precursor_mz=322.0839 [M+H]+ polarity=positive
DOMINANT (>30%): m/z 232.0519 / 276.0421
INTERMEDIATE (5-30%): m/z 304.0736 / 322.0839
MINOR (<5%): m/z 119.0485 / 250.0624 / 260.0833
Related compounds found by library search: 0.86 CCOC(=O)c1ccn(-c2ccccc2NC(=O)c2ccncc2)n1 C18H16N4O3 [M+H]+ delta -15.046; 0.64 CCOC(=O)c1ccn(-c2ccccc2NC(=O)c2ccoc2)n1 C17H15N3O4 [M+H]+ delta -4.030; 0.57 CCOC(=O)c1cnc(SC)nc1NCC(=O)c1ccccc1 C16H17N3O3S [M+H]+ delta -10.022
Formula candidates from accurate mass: C14H18ClF2NOS (+0.2 ppm), C16H16ClNO4 (-0.5 ppm), C8H18Cl2FN5O3 (-1.4 ppm); 34 CHNOPSFCl formulas within 5 ppm
Formula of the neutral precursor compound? C16H16ClNO4
Q: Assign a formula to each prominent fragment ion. 304.0736 C16H15ClNO3+, 276.0421 C14H11ClNO3+, 232.0519 C13H11ClNO+
Present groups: carboxylic acid; ester; benzene ring; aryl chloride
Structure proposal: CCOC(=O)c1cc(-c2cc(Cl)ccc2C(=O)O)n(C)c1C
Which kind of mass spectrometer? Orbitrap ID-X
Which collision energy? NCE 20%
